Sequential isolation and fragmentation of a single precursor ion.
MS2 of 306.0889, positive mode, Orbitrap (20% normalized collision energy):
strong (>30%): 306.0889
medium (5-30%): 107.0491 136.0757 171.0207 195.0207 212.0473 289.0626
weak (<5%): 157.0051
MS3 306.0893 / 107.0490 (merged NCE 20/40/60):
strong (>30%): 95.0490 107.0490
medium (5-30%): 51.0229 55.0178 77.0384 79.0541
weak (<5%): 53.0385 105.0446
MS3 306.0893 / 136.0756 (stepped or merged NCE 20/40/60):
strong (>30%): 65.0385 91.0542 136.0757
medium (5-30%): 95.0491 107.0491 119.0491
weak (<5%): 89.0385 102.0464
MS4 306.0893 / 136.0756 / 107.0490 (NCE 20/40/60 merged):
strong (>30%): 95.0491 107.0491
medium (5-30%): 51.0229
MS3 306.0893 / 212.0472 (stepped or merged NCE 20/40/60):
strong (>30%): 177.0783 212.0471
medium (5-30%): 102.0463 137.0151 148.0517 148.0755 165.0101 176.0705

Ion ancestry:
C16H17ClNO3+, minus C9H10ClNO2 gives C7H7O+
C16H17ClNO3+, minus C8H7ClO2 gives C8H10NO+, minus CH3N gives C7H7O+
C16H17ClNO3+, minus C6H6O gives C10H11ClNO2+
ADDUCT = [M+H]+
FORMULA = C16H16ClNO3
CLASS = Benzazepines
SMILES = Oc1ccc(C2CNCCc3c2cc(O)c(O)c3Cl)cc1
NAME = fenoldopam
